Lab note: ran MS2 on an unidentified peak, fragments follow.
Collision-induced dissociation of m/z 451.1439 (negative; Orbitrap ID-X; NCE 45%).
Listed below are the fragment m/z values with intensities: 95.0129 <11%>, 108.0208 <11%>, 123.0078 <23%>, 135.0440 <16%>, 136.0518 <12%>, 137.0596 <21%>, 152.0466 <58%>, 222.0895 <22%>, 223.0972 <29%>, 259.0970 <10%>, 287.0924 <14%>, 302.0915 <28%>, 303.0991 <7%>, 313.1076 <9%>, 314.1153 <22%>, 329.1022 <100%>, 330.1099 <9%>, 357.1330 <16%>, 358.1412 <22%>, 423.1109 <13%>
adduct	[M-H]-
neutral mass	452.1518
precursor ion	C23H23N4O4S-
neutral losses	C2H4 (ethylene) to 423.1109
formula	C23H24N4O4S
rdbe	14
class	Imidazoles
smiles	CCOc1ccc(S(=O)(=O)Nc2ccc(-c3cn4ccc(C)nc4n3)cc2)c(OCC)c1
